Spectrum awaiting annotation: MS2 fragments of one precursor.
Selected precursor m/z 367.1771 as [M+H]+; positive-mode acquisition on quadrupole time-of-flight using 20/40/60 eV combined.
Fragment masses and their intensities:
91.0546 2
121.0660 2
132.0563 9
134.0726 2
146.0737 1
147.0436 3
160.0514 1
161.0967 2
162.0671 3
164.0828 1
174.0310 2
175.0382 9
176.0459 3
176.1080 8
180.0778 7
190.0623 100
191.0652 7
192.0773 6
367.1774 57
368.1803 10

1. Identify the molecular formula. C20H22N4O3
2. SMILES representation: c1(OC)c(C(=O)N2CCCC2c2ccc(OC)cc2)cnc2c1cnn2C
